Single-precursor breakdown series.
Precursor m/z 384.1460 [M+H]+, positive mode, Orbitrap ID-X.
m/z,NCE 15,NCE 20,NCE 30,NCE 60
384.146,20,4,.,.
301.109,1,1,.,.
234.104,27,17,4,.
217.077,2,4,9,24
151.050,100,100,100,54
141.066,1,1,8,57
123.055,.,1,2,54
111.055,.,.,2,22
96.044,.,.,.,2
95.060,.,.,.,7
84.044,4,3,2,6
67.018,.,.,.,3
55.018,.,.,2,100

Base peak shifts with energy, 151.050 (C7H7N2O2+) first, then 55.018 (C3H3O+) at the top of the ramp.
Fragments: 234.104 C12H13FN3O+, 217.077 C12H10FN2O+, 151.050 C7H7N2O2+, 123.055 C6H7N2O+, 111.055 C5H7N2O+, 55.018 C3H3O+
Formula: C19H18FN5O3
Smiles: Cc1cc(=O)n(CC(=O)NCCn2nc(-c3ccc(F)cc3)ccc2=O)cn1
